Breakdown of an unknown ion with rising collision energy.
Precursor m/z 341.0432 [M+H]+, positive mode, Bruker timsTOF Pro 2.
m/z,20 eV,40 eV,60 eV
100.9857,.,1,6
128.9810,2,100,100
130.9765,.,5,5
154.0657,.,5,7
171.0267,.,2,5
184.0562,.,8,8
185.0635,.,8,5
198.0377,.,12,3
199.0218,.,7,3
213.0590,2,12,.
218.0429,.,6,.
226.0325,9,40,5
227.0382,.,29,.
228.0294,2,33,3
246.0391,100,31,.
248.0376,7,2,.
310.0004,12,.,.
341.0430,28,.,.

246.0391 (C13H9FNOS+) is most intense at low collision energy but is overtaken by 128.9810 (C5H2FOS+) at high collision energy.
Assigned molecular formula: C14H13FN2O3S2
Compound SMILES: CNS(=O)(=O)c1ccc2c(c1)N(C(=O)c1sccc1F)CC2
